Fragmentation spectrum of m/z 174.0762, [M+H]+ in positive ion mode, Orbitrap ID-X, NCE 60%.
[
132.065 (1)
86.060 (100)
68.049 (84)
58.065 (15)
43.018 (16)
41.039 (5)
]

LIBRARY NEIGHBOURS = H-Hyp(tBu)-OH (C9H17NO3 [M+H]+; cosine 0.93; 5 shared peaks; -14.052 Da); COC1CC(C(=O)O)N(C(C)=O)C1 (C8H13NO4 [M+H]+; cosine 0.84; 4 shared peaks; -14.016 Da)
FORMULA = C7H11NO4
FRAGMENTS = 86.060 C4H8NO+; 68.049 C4H6N+; 58.065 C3H8N+; 43.018 C2H3O+; 41.039 C3H5+
CLASS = Amino acids, peptides, and analogues
GROUPS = carboxylic acid; amide; alcohol; pyrrolidine
SMILES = CC(=O)N1CC(O)CC1C(=O)O
